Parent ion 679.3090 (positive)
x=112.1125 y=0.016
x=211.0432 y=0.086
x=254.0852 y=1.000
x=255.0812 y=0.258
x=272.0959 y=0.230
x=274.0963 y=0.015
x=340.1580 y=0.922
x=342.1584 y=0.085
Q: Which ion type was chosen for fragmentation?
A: [2M+H]+
Q: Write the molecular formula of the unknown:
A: C17H25NO4S
Q: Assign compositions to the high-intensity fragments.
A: 340.1580 C17H26NO4S+, 272.0959 C12H18NO4S+, 254.0852 C12H16NO3S+
Q: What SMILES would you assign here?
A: c1c(C(=O)N2CCOCC2(C)CC)ccc(CC)c1S(C)(=O)=O
Q: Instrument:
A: Bruker timsTOF Pro 2
Q: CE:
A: 40 eV
Q: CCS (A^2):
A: 249.1
